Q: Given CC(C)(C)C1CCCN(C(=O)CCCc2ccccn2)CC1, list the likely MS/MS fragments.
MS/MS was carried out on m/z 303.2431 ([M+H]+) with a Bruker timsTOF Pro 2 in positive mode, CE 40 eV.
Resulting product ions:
92.050[0.04], 120.081[1.00], 148.076[0.87], 156.175[0.08]
Collision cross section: 179.2
